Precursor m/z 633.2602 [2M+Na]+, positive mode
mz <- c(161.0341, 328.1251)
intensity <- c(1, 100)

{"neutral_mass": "305.1351", "formula": "C13H18F3N3O2", "smiles": "Cc1ocnc1CNC(=O)N1CCCC(CC(F)(F)F)C1", "instrument": "Bruker timsTOF Pro 2", "collision_energy": "40 eV", "ccs": "234.6"}
